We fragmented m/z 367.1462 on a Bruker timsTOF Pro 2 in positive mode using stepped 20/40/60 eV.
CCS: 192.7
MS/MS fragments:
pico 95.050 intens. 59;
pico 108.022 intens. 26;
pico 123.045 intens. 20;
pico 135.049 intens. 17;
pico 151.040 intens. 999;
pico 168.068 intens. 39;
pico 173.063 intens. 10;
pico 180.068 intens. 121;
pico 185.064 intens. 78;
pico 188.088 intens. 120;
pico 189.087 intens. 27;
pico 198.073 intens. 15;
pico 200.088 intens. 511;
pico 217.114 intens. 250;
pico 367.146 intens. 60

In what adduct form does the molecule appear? [M+H]+
Uncharged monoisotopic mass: 366.1380
Which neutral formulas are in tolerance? C23H23ClO2 (+0.7 ppm), C21H19FN2O3 (+2.6 ppm), C16H19F5N2O2 (+6.2 ppm), C16H28ClO5P (+7.2 ppm), C15H24ClFN2O5 (+8.6 ppm); 95 CHNOPSFCl formulas within 10 ppm
Q: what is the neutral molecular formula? C21H19FN2O3
Structure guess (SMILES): COc1ccc(C(=O)N2CC=C(c3c[nH]c4cc(F)ccc34)CC2)c(O)c1
